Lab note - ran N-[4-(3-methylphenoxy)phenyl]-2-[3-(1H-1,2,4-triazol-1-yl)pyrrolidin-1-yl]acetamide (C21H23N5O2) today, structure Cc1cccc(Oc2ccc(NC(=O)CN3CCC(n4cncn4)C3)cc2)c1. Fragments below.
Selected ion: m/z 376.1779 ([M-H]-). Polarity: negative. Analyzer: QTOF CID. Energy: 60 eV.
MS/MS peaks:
- up to 5%: 198.093, 78.035
- 5 to 30%: 238.087, 147.033, 106.030
- over 30%: 134.025, 107.038, 68.026
CCS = 204.5
